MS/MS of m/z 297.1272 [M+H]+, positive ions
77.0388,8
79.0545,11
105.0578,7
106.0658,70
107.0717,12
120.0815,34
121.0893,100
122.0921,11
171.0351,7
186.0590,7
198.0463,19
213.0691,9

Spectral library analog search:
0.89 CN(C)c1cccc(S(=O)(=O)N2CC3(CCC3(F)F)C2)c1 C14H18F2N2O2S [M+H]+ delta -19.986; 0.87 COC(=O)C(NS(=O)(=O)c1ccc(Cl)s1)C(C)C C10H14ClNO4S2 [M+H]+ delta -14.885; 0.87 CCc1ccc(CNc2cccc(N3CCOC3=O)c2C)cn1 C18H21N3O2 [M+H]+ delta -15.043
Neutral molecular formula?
C14H20N2O3S
Formula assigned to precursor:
C14H21N2O3S+
What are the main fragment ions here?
198.0463 C8H10N2O2S+; 121.0893 C8H11N+; 120.0815 C8H10N+; 106.0658 C7H8N+; 79.0545 C6H7+
Interpret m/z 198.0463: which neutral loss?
C6H11O
Unsaturation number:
6
Structural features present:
alcohol; aniline nitrogen; sulfonamide; benzene ring
Which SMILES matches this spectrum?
O=S(=O)(c1cccc(N(C)C)c1)N1CC(O)(C2CC2)C1
Which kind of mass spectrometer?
Bruker timsTOF Pro 2
Collision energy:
40 eV
CCS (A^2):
177.7
